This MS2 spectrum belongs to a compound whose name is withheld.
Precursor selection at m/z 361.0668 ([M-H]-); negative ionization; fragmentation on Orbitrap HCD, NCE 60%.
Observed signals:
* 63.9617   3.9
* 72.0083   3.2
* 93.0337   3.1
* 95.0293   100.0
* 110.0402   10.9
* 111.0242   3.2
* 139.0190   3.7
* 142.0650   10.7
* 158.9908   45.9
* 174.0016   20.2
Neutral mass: 362.0737. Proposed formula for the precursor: C17H14FN2O4S-. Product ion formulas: 111.0242 C9H3-. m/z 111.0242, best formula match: C9H3-. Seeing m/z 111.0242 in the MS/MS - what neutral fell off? C8H11FN2O4S. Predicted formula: C17H15FN2O4S. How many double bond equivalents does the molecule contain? 11. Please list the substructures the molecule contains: carboxylic acid; sulfonamide; benzene ring; indole; aryl fluoride. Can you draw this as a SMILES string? O=C(O)C(Cc1c[nH]c2ccccc12)NS(=O)(=O)c1ccc(F)cc1.
